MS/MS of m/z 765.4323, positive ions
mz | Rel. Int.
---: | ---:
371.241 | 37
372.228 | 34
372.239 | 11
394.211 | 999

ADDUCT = [2M+Na]+
NEUTRAL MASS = 371.2209
FORMULA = C21H29N3O3
INSTRUMENT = Bruker timsTOF Pro 2
COLLISION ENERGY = 20/40/60 eV combined
CCS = 271.5
